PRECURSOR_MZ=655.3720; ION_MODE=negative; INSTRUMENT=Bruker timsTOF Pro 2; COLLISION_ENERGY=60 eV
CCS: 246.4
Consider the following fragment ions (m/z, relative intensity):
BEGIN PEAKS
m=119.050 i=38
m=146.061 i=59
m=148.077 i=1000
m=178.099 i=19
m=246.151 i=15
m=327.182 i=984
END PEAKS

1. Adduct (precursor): [2M-H]-
2. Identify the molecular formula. C18H24N4O2
3. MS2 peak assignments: 327.182 C18H23N4O2-; 148.077 C9H10NO-; 146.061 C9H8NO-; 119.050 C8H7O-
4. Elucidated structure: Cc1nn(C)c(C)c1CCNC(=O)N1CCc2ccc(O)cc2C1
